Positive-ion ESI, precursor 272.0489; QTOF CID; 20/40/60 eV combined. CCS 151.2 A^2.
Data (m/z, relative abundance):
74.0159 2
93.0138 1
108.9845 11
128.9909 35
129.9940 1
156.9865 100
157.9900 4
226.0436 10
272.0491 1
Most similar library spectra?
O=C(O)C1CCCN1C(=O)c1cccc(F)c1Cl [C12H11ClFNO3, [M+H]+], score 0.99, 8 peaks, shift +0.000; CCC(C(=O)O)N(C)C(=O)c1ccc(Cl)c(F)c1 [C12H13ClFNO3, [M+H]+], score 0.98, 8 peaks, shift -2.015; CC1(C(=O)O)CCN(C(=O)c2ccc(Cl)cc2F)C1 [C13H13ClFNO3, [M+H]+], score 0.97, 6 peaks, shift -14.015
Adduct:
[M+H]+
What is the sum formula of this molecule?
C12H11ClFNO3
Mass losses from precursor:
CH2O2 (formic acid (or H2O + CO)) to 226.0436
Can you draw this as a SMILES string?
O=C(O)C1CCCN1C(=O)c1ccc(F)cc1Cl
